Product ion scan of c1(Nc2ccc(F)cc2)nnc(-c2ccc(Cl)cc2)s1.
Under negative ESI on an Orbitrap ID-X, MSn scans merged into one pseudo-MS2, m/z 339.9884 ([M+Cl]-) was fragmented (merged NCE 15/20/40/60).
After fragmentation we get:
# abundant [30-100%]
135.0363,304.0117
# less abundant [5-30%]
41.0144,151.0067
# low abundance [0-5%]
115.0302,88.0193,64.0192,57.9756
